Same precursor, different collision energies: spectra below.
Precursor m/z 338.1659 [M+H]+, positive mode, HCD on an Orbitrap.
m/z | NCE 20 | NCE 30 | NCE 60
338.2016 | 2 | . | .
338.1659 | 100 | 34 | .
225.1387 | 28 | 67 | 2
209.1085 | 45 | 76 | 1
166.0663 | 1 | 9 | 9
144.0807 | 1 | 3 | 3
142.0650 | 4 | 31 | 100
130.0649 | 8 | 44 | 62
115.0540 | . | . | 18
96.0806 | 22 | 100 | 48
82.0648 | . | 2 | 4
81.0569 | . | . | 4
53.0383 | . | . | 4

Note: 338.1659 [C20H21FN3O+] is the top peak at low CE, replaced by 142.0650 [C10H8N+] once the energy is high.
1. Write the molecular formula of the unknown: C20H20FN3O
2. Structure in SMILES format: Fc1ccc(OCC2CCN(Cc3ccnc4ccccc34)C2)nc1
